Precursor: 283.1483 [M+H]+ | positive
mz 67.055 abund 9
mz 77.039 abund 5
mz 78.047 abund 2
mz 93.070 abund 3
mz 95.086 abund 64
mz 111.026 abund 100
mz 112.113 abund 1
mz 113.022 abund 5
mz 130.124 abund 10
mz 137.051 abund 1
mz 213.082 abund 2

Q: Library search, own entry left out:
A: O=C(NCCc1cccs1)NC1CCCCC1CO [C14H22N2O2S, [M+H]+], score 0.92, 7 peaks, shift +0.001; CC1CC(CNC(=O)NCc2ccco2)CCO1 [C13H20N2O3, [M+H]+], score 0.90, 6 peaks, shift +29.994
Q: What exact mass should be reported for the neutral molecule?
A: 282.1402
Q: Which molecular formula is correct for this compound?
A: C14H22N2O2S
Q: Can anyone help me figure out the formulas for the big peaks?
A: 130.124 C7H16NO+, 111.026 C6H7S+, 95.086 C7H11+, 77.039 C6H5+, 67.055 C5H7+
Q: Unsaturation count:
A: 5
Q: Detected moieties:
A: alcohol, urea, thiophene
Q: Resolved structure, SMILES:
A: Cc1ccsc1CNC(=O)NC1CCCCC1CO
Q: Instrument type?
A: Bruker timsTOF Pro 2
Q: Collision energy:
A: 40 eV
Q: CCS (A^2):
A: 164.7
